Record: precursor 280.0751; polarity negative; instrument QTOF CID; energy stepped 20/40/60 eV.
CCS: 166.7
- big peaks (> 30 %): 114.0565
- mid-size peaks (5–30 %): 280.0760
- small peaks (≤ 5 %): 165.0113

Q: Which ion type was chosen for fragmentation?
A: [M-H]-
Q: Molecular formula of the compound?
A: C14H16ClNO3
Q: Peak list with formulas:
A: 114.0565 C5H8NO2-
Q: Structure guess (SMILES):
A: O=C(O)C1CCCN1C(=O)CCc1cccc(Cl)c1
